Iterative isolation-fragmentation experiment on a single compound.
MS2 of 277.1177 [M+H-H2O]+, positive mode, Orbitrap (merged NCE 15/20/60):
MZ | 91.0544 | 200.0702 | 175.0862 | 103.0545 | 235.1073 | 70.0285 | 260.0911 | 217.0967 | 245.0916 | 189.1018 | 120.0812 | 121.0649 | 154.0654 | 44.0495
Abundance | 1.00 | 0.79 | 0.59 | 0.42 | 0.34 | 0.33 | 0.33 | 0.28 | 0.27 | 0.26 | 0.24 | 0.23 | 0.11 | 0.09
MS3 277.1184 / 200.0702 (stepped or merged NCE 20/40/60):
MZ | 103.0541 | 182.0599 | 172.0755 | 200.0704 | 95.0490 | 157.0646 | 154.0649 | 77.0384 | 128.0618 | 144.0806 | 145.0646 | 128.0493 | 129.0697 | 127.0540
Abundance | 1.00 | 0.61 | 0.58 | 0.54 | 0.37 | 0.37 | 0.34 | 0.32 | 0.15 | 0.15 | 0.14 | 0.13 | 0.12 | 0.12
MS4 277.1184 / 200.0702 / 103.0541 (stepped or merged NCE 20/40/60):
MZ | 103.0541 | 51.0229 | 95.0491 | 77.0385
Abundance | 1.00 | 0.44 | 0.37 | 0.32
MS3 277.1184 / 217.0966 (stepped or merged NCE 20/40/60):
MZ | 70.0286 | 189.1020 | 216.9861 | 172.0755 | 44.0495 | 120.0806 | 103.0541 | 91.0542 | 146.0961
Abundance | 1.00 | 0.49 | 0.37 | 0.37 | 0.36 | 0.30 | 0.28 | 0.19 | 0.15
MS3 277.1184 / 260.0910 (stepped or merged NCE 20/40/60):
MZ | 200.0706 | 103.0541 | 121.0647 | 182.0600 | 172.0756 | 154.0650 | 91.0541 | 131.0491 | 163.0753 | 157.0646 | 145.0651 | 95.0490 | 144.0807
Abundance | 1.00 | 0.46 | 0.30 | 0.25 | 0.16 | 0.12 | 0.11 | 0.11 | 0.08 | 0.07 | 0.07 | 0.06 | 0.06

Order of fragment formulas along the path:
C14H17N2O4+, minus C2H7NO2 gives C12H10NO2+, minus C4H3NO2 gives C8H7+
C14H17N2O4+, minus C2H4O2 gives C12H13N2O2+
C14H17N2O4+, minus H3N gives C14H14NO4+
Formula: C14H18N2O5
Smiles: COC(=O)C(Cc1ccccc1)NC(=O)C(N)CC(=O)O
Name: aspartame
